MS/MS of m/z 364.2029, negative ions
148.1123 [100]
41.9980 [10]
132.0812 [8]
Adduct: [M-H]-
Neutral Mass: 365.2103
Candidate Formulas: C22H27N3O2 (-0.4 ppm), C13H29FN7O2P (-0.7 ppm), C14H29ClFN7O (-1.2 ppm), C19H31ClF3N (+1.3 ppm), C19H28FN3O3 (-3.5 ppm); 16 CHNOPSFCl formulas within 5 ppm
Formula: C22H27N3O2
Precursor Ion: C22H26N3O2-
Fragments: 132.0812 C9H10N-; 41.9980 CNO-
Groups: lactam; urea; benzene ring
Smiles: CC(C)(C)c1ccc(NC(=O)NCC2CC(=O)N(c3ccccc3)C2)cc1
Instrument: Orbitrap ID-X
Collision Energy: 60% (normalized)
